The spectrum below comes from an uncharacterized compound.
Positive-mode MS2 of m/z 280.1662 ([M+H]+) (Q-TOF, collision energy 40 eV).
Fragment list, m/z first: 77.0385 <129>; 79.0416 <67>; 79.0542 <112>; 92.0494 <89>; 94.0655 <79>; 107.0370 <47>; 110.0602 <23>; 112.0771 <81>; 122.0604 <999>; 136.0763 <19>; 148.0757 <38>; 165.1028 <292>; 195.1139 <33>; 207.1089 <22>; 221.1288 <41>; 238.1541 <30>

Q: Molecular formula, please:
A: C14H21N3O3
Q: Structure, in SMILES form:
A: COc1cccc(CN2CCOC(CNC(C)=O)C2)n1
